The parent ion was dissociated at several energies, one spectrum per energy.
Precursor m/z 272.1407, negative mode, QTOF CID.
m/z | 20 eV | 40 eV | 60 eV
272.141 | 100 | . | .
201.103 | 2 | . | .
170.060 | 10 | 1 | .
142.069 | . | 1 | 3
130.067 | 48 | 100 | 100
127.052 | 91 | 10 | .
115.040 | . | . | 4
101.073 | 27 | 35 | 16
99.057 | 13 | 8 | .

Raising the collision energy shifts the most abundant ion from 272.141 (C15H18N3O2-) to 130.067 (C9H8N-).
{"adduct": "[M-H]-", "fragments": "130.067 C9H8N-; 127.052 C5H7N2O2-; 101.073 C4H9N2O-; 99.057 C4H7N2O-", "formula": "C15H19N3O2", "smiles": "CCNC(=O)CNC(=O)Cn1cc(C)c2ccccc21"}
